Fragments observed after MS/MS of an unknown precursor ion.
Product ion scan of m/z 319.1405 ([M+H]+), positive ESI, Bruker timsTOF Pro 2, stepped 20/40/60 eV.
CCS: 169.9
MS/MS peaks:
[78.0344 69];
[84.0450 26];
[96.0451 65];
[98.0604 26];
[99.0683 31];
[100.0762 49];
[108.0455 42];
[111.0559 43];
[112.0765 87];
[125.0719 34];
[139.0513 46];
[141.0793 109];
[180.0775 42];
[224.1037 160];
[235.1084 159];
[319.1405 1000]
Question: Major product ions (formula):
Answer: 235.1084 C12H15N2O3+; 224.1037 C10H14N3O3+; 112.0765 C6H10NO+
Question: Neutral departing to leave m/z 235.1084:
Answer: C3H4N2O
Question: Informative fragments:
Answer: 100.0762 = methylene-morpholinium
Question: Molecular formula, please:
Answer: C15H18N4O4
Question: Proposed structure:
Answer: Cc1noc(C2C(C)OCCN2C(=O)COc2cccnc2)n1
